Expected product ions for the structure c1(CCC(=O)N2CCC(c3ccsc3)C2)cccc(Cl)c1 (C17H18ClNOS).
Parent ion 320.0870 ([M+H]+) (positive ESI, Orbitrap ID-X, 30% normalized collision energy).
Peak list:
m/e & Abundance \\
137.042 & 6 \\
139.031 & 14 \\
154.068 & 100 \\
320.087 & 25 \\
